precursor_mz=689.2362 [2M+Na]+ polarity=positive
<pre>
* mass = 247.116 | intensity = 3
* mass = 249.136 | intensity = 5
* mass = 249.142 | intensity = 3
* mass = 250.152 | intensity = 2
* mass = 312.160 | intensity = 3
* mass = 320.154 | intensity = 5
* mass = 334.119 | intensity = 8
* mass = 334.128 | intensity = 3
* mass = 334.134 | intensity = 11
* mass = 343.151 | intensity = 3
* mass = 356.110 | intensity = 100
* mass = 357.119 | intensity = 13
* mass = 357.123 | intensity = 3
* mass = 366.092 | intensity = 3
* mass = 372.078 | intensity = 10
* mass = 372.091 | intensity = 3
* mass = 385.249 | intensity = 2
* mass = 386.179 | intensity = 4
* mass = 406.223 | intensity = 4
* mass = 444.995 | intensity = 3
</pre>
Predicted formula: C18H15N5O2
Which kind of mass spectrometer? Bruker timsTOF Pro 2
Which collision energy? 40 eV
Collision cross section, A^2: 262.8
